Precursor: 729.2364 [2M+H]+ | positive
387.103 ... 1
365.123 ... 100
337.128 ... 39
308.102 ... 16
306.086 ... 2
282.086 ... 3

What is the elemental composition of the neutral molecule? C17H15F3N4O2. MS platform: Bruker timsTOF Pro 2. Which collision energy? stepped 20/40/60 eV. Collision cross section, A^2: 252.7.
